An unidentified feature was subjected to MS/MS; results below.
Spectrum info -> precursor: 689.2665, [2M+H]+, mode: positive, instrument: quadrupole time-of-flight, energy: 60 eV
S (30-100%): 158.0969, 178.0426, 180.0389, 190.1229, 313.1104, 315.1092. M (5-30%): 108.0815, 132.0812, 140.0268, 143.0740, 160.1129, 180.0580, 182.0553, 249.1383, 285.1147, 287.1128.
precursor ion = C38H43Cl2N4O4+
fragments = 313.1104 C18H18ClN2O+, 285.1147 C17H18ClN2+, 190.1229 C12H16NO+, 178.0426 C10H9ClN+, 158.0969 C11H12N+
formula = C19H21ClN2O2
rdbe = 10
groups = lactam; methoxy; aniline nitrogen; benzene ring; aryl chloride
smiles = COCc1cccc(NC2CCCN(c3ccccc3Cl)C2=O)c1
